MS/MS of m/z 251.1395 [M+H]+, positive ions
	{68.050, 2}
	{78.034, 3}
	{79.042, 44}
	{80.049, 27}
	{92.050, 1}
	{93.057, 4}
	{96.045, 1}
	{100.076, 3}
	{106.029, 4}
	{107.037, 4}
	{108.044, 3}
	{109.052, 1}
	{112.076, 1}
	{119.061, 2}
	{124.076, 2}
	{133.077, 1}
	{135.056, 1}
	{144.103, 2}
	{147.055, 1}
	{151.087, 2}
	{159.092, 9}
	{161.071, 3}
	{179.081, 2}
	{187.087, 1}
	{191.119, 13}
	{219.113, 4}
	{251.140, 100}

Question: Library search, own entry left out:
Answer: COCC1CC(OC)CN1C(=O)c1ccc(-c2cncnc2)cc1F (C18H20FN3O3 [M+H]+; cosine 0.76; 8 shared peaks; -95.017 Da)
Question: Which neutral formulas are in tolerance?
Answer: C13H18N2O3 (+1.9 ppm), C7H19N6O2P (+6.0 ppm), C11H15FN6 (-8.0 ppm); 10 CHNOPSFCl formulas within 10 ppm
Question: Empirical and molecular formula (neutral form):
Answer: C13H18N2O3
Question: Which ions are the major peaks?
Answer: 191.119 C11H15N2O+, 80.049 C5H6N+, 79.042 C5H5N+
Question: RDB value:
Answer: 6
Question: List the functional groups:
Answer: amide; methoxy; pyridine; pyrrolidine
Question: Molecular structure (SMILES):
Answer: COCC1CC(OC)CN1C(=O)c1ccncc1
Question: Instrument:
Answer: Bruker timsTOF Pro 2
Question: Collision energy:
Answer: 20/40/60 eV combined
Question: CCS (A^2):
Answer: 159.0
